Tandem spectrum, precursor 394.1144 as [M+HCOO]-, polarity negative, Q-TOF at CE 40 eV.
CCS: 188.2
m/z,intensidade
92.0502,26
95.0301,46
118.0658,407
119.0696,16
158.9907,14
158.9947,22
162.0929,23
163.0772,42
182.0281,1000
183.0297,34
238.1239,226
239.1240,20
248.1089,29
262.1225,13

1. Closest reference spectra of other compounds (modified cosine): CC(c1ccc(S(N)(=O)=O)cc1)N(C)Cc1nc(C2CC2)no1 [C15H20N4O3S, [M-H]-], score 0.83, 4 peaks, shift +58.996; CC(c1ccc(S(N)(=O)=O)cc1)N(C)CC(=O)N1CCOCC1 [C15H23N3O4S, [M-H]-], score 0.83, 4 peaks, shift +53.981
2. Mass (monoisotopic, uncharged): 349.1148
3. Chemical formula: C18H20FNO3S
4. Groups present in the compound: amide; sulfone; benzene ring; aryl fluoride
5. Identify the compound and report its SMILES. Cc1cccc(CCC(=O)NCCS(=O)(=O)c2ccccc2F)c1
6. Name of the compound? N-[2-(2-fluorobenzenesulfonyl)ethyl]-3-(3-methylphenyl)propanamide
